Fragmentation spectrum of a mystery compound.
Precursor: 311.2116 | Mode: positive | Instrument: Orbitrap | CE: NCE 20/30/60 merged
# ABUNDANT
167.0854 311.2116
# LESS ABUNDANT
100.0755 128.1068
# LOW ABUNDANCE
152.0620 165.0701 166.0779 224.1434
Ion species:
[M+H]+
Theoretical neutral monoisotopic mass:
310.2045
Precursor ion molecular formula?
C20H27N2O+
Formula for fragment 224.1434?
C16H18N+
Signature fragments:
100.0755 = methylene-morpholinium
Identify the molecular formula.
C20H26N2O
Please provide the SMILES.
c1cc(-c2ccccc2)ccc1CNCCCN1CCOCC1
